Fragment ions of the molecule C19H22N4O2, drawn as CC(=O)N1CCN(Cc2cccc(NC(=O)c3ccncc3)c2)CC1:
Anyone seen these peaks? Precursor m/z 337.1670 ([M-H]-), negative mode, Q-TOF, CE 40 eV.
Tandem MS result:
abundant (> 30 %): 78.035 [C5H4N-]; 210.080 [C13H10N2O-]; 337.167 [C19H21N4O2-] | less abundant (5–30 %): 159.057 [C9H7N2O-]; 173.072 [C10H9N2O-]; 189.066; 216.116 [C12H14N3O-]; 295.158 [C17H19N4O-]
